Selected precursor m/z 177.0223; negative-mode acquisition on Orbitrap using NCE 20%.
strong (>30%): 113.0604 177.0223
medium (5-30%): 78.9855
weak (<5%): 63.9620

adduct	[M-H]-
formula	C6H10O4S
smiles	O=C(O)C1CCS(=O)(=O)CC1
